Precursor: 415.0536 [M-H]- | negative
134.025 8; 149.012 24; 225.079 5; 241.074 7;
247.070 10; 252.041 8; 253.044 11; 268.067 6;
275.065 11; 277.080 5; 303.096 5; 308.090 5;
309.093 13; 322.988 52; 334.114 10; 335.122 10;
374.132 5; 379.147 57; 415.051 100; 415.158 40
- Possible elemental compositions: C20H23Cl2FS2 (+1.6 ppm), C20H17ClN2O4S (+2.7 ppm), C24H11F3N2S (+3.3 ppm), C18H13FN4O5S (+4.3 ppm); 154 CHNOPSFCl formulas within 5 ppm
- Identify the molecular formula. C20H17ClN2O4S
- For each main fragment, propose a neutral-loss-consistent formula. 309.093 C19H16ClNO-
- Candidate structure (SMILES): NS(=O)(=O)c1cc(NC(=O)Cc2ccccc2)ccc1Oc1cccc(Cl)c1
- Instrument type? Orbitrap ID-X, MSn scans merged into one pseudo-MS2
- Collision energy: merged NCE 20/30/40/60
